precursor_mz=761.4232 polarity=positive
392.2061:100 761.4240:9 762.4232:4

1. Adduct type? [2M+Na]+
2. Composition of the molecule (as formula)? C20H27N5O2
3. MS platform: Bruker timsTOF Pro 2
4. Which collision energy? 20 eV
5. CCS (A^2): 283.5
